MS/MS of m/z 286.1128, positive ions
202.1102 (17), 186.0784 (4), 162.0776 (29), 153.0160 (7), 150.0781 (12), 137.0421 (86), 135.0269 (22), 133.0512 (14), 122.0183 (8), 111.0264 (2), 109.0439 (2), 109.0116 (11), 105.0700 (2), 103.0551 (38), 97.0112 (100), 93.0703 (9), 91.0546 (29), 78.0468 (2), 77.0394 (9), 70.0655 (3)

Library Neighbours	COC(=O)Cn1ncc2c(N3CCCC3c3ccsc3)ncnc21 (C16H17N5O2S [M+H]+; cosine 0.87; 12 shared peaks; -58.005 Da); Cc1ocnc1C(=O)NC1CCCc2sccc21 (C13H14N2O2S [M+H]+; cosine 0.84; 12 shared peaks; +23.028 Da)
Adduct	[M+H]+
Formula	C14H15N5S
Fragments	202.1102 C10H12N5+, 162.0776 C7H8N5+, 150.0781 C6H8N5+, 137.0421 C8H9S+, 135.0269 C8H7S+, 133.0512 C6H5N4+, 109.0116 C6H5S+, 97.0112 C5H5S+
Smiles	Cn1ncc2c(N3CCCC3c3ccsc3)ncnc21
Instrument	Bruker timsTOF Pro 2
Collision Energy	40 eV
